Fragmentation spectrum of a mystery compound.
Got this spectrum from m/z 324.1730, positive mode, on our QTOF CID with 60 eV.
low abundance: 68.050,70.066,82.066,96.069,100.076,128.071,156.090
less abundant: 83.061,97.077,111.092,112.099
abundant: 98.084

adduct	[M+H]+
neutral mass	323.1645
precursor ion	C16H23FN3O3+
fragments	112.099 C6H12N2+; 111.092 C6H11N2+; 98.084 C5H10N2+; 97.077 C5H9N2+; 83.061 C4H7N2+; 82.066 C5H8N+; 70.066 C4H8N+
formula	C16H22FN3O3
rdbe	7
groups	ester; amide; methoxy; tertiary amine; benzene ring; piperazine; aryl fluoride
smiles	COC(=O)CN1CCN(CCC(=O)Nc2cccc(F)c2)CC1
name	methyl 2-(4-{2-[(3-fluorophenyl)carbamoyl]ethyl}piperazin-1-yl)acetate
